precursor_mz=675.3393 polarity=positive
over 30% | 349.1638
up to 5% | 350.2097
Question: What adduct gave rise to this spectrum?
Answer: [2M+Na]+
Question: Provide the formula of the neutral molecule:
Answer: C18H22N4O2
Question: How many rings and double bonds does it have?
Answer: 10
Question: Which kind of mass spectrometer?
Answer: Bruker timsTOF Pro 2
Question: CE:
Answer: 20/40/60 eV combined
Question: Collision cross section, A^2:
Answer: 257.5
